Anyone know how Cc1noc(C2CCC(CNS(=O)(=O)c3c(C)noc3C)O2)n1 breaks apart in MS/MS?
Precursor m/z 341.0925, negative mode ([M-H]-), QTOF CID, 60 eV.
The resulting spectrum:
above 30% of base peak:
125.072 [C6H9N2O-] 126.056 [C6H8NO2-]
5-30%:
63.962 [O2S-] 64.971 [HO2S-] 65.999 [C3NO-] 81.046 [C4H5N2-] 82.030 [C4H4NO-] 96.046 [C5H6NO-] 130.054 [C8H6N2-]
below 5%:
79.981 [H2NO2S-] 80.965 105.033 107.062 [C6H7N2-] 108.044 [C6H6NO-] 148.040 [C8H6NO2-] 182.094 [C8H12N3O2-]
